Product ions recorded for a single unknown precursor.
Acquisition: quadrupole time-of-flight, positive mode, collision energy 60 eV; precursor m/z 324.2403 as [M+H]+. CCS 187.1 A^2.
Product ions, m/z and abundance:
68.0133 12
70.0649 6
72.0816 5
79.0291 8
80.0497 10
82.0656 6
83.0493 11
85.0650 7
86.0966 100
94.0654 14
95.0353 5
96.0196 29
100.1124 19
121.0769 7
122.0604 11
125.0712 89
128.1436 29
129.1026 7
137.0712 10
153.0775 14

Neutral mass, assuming [M+H]+: 324.2403 - 1.0073 = 323.2330 Da.
Formula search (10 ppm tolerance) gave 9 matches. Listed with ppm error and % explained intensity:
C16H29N5O2 +2.8 ppm, 100%
C11H30ClN9 +5.4 ppm, 58%
C11H27F2N9 -8.4 ppm, 48%
C21H29N3 -9.7 ppm, 54%
Most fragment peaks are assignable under C16H29N5O2, so it is kept (+2.8 ppm, RDBE 5).
Interpreting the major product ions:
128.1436 C8H18N+, loss of C8H12N4O2
125.0712 C6H9N2O+, loss of C10H21N3O
100.1124 C6H14N+, loss of C10H16N4O2
96.0196 C3H2N3O+, loss of C13H28N2O
86.0966 C5H12N+, loss of C11H18N4O2
Give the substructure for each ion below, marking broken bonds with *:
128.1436 *C(C)CN(CC)CCC
125.0712 *C(=O)NC(C)CN(*)CC
100.1124 *CN(CC)CCC
96.0196 *C(=O)c1cn(*)nn1
Hence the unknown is CCCN(CC)CC(C)NC(=O)c1cn(C2CCOCC2)nn1, corresponding to C16H29N5O2.
